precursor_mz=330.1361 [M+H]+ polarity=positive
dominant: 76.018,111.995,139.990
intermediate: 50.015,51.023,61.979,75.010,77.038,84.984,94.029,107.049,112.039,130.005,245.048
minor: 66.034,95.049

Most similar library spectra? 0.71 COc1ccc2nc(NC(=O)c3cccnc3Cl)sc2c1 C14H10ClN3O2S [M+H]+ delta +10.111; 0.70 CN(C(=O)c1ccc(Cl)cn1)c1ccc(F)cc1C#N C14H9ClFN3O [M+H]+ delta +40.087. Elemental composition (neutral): C18H20ClN3O. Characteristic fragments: 77.038 = phenyl. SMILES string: O=C(Nc1ccc(CN2CCCCC2)cc1)c1cccnc1Cl. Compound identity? 2-chloro-N-[4-(1-piperidinylmethyl)phenyl]nicotinamide. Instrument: Orbitrap ID-X, MSn scans merged into one pseudo-MS2. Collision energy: stepped or merged NCE 20/30/40/60.
